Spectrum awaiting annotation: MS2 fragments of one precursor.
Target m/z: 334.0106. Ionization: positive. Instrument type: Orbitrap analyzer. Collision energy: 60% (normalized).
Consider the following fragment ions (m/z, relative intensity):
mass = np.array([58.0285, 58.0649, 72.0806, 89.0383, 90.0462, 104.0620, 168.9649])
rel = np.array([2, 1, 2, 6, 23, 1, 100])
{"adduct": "[M+H]+", "neutral_mass": "333.0034", "precursor_ion": "C12H17BrNO3S+", "formula": "C12H16BrNO3S", "rdbe": "5", "smiles": "CCN(C)C(=O)CS(=O)(=O)Cc1ccc(Br)cc1"}
